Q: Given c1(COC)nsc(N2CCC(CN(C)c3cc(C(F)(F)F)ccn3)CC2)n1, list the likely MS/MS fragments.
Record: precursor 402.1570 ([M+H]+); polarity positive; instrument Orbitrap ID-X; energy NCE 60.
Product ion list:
67.054 13
71.990 6
79.054 8
94.065 23
95.072 29
96.080 10
101.016 6
116.027 5
121.076 9
126.037 5
128.027 5
153.048 7
177.063 5
189.063 100
194.074 29
226.101 5
